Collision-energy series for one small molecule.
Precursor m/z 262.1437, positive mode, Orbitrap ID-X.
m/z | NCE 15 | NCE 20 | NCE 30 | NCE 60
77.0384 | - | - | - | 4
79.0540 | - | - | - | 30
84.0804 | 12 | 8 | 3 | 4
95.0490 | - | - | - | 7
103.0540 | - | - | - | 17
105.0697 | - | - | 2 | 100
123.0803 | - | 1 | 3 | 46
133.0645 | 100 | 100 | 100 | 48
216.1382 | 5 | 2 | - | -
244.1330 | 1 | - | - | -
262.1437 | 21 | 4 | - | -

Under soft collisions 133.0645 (C9H9O+) leads; under hard collisions 105.0697 (C8H9+) leads.
Adduct	[M+H]+
Fragments	133.0645 C9H9O+; 105.0697 C8H9+; 103.0540 C8H7+; 84.0804 C5H10N+; 79.0540 C6H7+
Formula	C15H19NO3
Smiles	Cc1cc(C)cc(C(=O)N2CCCCC2C(=O)O)c1
Name	1-(3,5-DIMETHYLBENZOYL)PIPERIDINE-2-CARBOXYLIC ACID
